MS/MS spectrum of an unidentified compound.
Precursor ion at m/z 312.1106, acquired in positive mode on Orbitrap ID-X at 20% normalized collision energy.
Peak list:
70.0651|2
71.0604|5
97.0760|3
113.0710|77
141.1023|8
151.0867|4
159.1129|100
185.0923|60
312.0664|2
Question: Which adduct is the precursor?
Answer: [M+H]+
Question: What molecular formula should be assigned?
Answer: C14H18ClN3O3
Question: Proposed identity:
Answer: ethyl 4-[(3-chlorophenyl)carbamoyl]piperazine-1-carboxylate
Question: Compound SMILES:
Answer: CCOC(=O)N1CCN(C(=O)Nc2cccc(Cl)c2)CC1
